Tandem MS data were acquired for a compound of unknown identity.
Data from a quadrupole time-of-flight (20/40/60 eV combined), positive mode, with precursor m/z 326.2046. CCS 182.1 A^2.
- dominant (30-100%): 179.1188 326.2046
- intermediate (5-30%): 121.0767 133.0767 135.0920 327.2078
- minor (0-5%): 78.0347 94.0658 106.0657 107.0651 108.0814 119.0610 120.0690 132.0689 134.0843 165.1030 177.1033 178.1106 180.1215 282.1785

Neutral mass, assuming [M+H]+: 326.2046 - 1.0073 = 325.1973 Da.
19 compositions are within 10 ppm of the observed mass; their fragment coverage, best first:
C12H23N9O2 -0.5 ppm, 87%
C17H25F2N3O +2.3 ppm, 84%
C16H27N3O4 -8.7 ppm, 82%
C9H24FN9O3 -4.0 ppm, 48%
C20H24FN3 +5.8 ppm, 45%
Fragments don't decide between C17H25F2N3O and C12H23N9O2 here. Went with C17H25F2N3O (+2.3 ppm, RDBE 6).
Product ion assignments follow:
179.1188 C10H15N2O+, loss of C7H11F2N
135.0920 C8H11N2+, loss of C9H15F2NO
134.0843 C8H10N2+, loss of C9H16F2NO
These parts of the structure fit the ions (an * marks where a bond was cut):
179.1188 *Cc1ccc(N2CCOCC2)nc1
The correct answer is 2,2-difluoro-N-{[6-(morpholin-4-yl)pyridin-3-yl]methyl}cycloheptan-1-amine, C17H25F2N3O, SMILES FC1(F)CCCCCC1NCc1ccc(N2CCOCC2)nc1.
